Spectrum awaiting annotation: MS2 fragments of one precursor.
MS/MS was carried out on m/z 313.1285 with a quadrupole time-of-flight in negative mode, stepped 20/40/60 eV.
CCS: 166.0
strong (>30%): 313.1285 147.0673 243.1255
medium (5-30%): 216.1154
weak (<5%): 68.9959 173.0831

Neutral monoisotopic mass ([M-H]-): 313.1285 + 1.0073 = 314.1358 Da
Elemental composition C14H17F3N4O (+1.1 ppm, RDBE 7), picked from 43 formulas within 10 ppm.
Subformula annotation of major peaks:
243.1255 C13H15N4O-, loss of CHF3
216.1154 C12H14N3O-, loss of C2H2F3N
147.0673 C7H7N4-, loss of C7H9F3O
68.9959 CF3-, loss of C13H16N4O
Interpreted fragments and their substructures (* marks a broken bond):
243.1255 *C1(O)CCCN(c2nnc(C)c(C)c2C#N)CC1
216.1154 *c1c(N2CCCC(*)(O)CC2)nnc(C)c1C
147.0673 *N(*)c1nnc(C)c(C)c1C#N
68.9959 *C(F)(F)F
The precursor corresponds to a C14H17F3N4O species with structure Cc1nnc(N2CCCC(O)(C(F)(F)F)CC2)c(C#N)c1C.
